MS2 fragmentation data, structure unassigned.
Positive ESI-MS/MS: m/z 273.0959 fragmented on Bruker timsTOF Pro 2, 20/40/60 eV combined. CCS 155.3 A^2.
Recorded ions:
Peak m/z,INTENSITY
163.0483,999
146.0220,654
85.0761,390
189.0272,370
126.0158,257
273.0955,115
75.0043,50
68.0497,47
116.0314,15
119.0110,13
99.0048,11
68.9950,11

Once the [M+H]+ adduct is accounted for, M = 273.0959 - 1.0073 = 272.0886 Da.
Elemental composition C11H11F3N4O (+0.5 ppm, RDBE 7), picked from 31 formulas within 10 ppm.
Candidate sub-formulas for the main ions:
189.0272 C7H4F3N2O+, loss of C4H8N2
163.0483 C6H6F3N2+, loss of C5H6N2O
146.0220 C6H3F3N+, loss of C5H9N3O
85.0761 C4H9N2+, loss of C7H3F3N2O
68.0497 C4H6N+, loss of C7H6F3N3O
Solution: 3-(3-cyanopropyl)-1-[4-(trifluoromethyl)pyridin-2-yl]urea (C11H11F3N4O), SMILES N#CCCCNC(=O)Nc1cc(C(F)(F)F)ccn1.
